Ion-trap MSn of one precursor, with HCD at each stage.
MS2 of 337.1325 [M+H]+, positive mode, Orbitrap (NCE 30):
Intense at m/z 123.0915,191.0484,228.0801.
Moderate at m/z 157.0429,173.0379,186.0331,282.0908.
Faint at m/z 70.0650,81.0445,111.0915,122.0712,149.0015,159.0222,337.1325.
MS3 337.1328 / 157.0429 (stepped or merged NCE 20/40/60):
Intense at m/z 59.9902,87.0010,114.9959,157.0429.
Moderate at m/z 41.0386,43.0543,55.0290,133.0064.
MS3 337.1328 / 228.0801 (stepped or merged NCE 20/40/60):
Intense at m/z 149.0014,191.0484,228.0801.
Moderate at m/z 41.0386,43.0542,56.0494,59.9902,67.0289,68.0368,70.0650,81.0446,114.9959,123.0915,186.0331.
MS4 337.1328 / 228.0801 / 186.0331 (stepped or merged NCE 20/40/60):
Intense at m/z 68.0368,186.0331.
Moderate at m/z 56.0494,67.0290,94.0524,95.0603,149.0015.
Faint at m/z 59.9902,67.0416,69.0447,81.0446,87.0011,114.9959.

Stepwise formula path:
C15H21N4O3S+, minus C9H12N2O2 gives C6H9N2OS+
C15H21N4O3S+, minus C6H7NO gives C9H14N3O2S+, minus C3H6 gives C6H8N3O2S+
Top-ranked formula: C15H20N4O3S. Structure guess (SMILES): Cc1cc(OC2CN(S(=O)(=O)c3cn(C(C)C)cn3)C2)ccn1. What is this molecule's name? 2-methyl-4-[(1-{[1-(propan-2-yl)-1H-imidazol-4-yl]sulfonyl}azetidin-3-yl)oxy]pyridine.
